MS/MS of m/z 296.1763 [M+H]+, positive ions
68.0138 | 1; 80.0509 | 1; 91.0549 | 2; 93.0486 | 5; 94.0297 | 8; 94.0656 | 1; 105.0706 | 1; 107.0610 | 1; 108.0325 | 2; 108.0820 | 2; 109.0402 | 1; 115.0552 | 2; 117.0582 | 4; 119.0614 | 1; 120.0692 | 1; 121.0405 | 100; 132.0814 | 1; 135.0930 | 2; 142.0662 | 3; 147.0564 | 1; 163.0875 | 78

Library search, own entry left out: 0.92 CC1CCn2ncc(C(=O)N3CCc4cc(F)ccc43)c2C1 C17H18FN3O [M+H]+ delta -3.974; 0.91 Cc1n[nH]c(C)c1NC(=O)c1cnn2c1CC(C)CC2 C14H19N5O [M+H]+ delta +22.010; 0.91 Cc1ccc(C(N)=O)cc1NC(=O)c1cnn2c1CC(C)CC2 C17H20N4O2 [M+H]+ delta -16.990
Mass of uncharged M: 295.1685
What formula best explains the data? C18H21N3O
Structure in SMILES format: Cc1ccc2c(c1)CCN2C(=O)c1cnn2c1CC(C)CC2
Instrument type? Bruker timsTOF Pro 2
Which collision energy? 60 eV
Collision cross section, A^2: 171.6
